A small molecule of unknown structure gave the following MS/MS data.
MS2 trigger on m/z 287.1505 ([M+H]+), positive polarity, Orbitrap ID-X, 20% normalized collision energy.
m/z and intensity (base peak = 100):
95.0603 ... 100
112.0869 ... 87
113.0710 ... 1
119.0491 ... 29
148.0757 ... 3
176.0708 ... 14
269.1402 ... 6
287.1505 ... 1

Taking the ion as [M+H]+, the neutral mass is 287.1505 - 1.0073 = 286.1432 Da.
Even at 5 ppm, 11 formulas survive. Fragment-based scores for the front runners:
C15H18N4O2 +0.9 ppm, 100%
C8H18N10S -1.5 ppm, 84%
C12H19FN4O3 -3.1 ppm, 94%
C10H19ClN8 +3.9 ppm, 91%
C13H23N2O3P -4.9 ppm, 58%
Fragments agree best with C15H18N4O2, which has 9 rings plus double bonds and a +0.9 ppm error.
Assigned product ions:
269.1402 C15H17N4O+, loss of water (H2O)
176.0708 C10H10NO2+, loss of C5H9N3
119.0491 C8H7O+, loss of C7H12N4O
112.0869 C5H10N3+, loss of C10H9NO2
95.0603 C5H7N2+, loss of C10H12N2O2
Q: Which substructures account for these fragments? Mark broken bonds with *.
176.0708 *C(=O)CNC(=O)c1ccc(C)cc1
119.0491 *C(=O)c1ccc(C)cc1
112.0869 *NCc1ccn(C)n1
95.0603 *Cc1ccn(C)n1
Identified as Cc1ccc(C(=O)NCC(=O)NCc2ccn(C)n2)cc1 (molecular formula C15H18N4O2).
